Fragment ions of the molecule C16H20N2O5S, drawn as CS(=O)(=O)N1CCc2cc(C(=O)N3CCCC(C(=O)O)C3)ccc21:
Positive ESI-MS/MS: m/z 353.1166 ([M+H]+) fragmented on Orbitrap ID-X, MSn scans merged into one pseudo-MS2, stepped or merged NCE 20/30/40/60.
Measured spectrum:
* 63.0229 -> 3 "C5H3+"
* 64.0307 -> 2 "C5H4+"
* 89.0385 -> 30 "C7H5+"
* 90.0463 -> 29 "C7H6+"
* 116.0494 -> 2 "C8H6N+"
* 117.0572 -> 72 "C8H7N+"
* 118.0412 -> 5 "C8H6O+"
* 134.0600 -> 4 "C8H8NO+"
* 144.0443 -> 13 "C9H6NO+"
* 144.0555 -> 3
* 145.0521 -> 49 "C9H7NO+"
* 224.0376 -> 100 "C10H10NO3S+"
* 353.1160 -> 5 "C16H21N2O5S+"
